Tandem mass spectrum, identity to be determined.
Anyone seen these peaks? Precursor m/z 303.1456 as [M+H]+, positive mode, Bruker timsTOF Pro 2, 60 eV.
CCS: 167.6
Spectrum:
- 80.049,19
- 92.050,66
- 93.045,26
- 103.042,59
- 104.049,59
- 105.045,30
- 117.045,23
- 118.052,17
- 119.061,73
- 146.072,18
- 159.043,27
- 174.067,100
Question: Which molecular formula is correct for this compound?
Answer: C15H18N4O3
Question: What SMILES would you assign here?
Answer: Cn1ncc(C(=O)NC2CCC(C(=O)O)C2)c1-n1cccc1
